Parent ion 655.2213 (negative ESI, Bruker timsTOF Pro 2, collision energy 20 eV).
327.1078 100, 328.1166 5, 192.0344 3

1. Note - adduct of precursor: [2M-H]-
2. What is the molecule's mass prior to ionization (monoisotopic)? 328.1147
3. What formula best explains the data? C14H15F3N4O2
4. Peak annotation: 327.1078 C14H14F3N4O2-
